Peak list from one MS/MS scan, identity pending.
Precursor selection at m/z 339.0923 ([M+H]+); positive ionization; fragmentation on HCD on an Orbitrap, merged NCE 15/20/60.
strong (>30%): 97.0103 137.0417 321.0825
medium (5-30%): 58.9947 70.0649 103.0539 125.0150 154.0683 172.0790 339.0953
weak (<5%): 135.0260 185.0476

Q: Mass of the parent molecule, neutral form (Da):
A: 338.0856
Q: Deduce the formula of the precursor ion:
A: C16H20ClN2O2S+
Q: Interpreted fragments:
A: 321.0825 C16H18ClN2OS+, 172.0790 C8H14NOS+, 154.0683 C8H12NS+, 137.0417 C8H9S+, 135.0260 C8H7S+, 125.0150 C7H6Cl+, 97.0103 C5H5S+, 70.0649 C4H8N+
Q: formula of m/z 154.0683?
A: C8H12NS+
Q: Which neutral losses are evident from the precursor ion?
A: H2O (water) to 321.0825
Q: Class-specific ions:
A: 125.0150 = chlorobenzyl
Q: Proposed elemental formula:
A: C16H19ClN2O2S
Q: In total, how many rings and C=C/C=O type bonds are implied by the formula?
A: 8
Q: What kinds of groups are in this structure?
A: alcohol; urea; benzene ring; thiophene; aryl chloride
Q: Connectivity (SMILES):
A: CC(O)(CNC(=O)NCc1ccc(Cl)cc1)Cc1ccsc1
